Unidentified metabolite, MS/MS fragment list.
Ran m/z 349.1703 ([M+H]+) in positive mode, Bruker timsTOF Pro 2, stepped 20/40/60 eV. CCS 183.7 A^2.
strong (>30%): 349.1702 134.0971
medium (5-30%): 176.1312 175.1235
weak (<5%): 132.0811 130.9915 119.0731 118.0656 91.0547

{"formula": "C17H24N4O2S", "smiles": "Cc1ccccc1N1CCN(S(=O)(=O)c2cnn(C(C)C)c2)CC1", "name": "1-(2-methylphenyl)-4-{[1-(propan-2-yl)-1H-pyrazol-4-yl]sulfonyl}piperazine"}
